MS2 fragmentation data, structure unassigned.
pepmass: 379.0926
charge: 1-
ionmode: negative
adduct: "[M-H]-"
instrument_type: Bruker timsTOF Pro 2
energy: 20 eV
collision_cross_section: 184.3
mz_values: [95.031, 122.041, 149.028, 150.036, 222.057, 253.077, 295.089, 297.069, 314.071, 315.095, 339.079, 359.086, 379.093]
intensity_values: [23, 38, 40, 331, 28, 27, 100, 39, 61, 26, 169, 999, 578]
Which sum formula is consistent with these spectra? C18H15F3N2O4
Top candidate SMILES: Fc1ccc(NC(=O)c2cccc(N3CCOC3=O)c2)c(OCC(F)F)c1
